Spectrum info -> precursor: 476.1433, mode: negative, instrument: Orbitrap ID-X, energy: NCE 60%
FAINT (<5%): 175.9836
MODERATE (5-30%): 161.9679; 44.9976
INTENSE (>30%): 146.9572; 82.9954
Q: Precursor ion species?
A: [M+HCOO]-
Q: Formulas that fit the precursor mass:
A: C20H25N5O2S2 (+0.3 ppm), C28H21N3S (-1.2 ppm), C14H27ClF5N3O2S (+4.2 ppm); 91 CHNOPSFCl formulas within 5 ppm
Q: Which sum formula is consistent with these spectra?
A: C20H25N5O2S2
Q: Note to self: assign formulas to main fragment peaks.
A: 82.9954 C4H3S-
Q: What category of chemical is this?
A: Pyridines and derivatives
Q: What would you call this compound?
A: (Chimeric precursor selection)
Q: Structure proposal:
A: O=S(=O)(c1cccs1)N1CCCC2(C1)Nc1cccnc1N=C2NC1CCCC1
